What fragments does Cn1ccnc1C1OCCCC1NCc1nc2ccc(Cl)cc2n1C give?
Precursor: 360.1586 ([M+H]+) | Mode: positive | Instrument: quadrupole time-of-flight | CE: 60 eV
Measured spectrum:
strong (>30%): 179.038 165.103 95.061 96.069
medium (5-30%): 167.038 144.069 123.056 137.072 109.077 97.076 126.011 135.093
